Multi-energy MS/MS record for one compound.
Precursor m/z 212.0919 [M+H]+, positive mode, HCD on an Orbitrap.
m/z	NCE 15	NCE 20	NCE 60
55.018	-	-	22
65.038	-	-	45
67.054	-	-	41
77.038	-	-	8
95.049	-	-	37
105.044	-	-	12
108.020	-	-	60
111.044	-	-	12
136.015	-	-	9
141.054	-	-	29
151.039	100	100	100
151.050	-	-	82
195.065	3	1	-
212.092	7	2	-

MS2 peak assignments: 151.039 C8H7O3+; 111.044 C6H7O2+; 108.020 C6H4O2+; 95.049 C6H7O+; 67.054 C5H7+; 65.038 C5H5+; 55.018 C3H3O+. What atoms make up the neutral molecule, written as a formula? C10H13NO4. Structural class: Benzenoids / Phenols. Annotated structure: COc1cc(C(=O)NCCO)ccc1O. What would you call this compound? Bryonamide B.
